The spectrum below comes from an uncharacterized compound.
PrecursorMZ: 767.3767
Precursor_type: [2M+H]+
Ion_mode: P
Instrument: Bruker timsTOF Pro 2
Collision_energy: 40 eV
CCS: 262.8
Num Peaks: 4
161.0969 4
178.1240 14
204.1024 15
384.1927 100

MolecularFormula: C21H25N3O4
What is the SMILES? COc1ccccc1C1CCN(C(=O)NCc2cccc(OCC(N)=O)c2)C1
